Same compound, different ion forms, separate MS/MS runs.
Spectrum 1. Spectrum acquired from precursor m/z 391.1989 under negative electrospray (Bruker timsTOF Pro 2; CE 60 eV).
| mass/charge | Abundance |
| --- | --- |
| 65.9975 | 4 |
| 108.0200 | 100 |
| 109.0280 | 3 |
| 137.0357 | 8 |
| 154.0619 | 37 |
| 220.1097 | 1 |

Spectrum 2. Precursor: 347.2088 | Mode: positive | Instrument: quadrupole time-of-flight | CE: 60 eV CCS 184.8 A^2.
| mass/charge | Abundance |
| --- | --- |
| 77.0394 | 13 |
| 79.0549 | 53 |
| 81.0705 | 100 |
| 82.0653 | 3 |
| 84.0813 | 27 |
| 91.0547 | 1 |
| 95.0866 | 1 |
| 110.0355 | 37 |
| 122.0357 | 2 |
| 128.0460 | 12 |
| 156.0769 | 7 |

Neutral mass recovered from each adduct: 346.2007 from 391.1989 as [M+HCOO]-; 346.2015 from 347.2088 as [M+H]+.
Question: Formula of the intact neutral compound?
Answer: C18H26N4O3
Question: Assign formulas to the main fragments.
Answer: from the [M+HCOO]- precursor, 154.0619 C6H8N3O2-; 137.0357 C6H5N2O2-; 108.0200 C4H2N3O-; 65.9975 C3NO-
Question: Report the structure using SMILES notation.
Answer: CCOC(=O)c1c[nH]n(C2CCN(C(=O)C3CC=CCC3)CC2)c1=N
Question: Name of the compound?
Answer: ethyl 2-[1-(cyclohex-3-ene-1-carbonyl)piperidin-4-yl]-3-imino-2,3-dihydro-1H-pyrazole-4-carboxylate
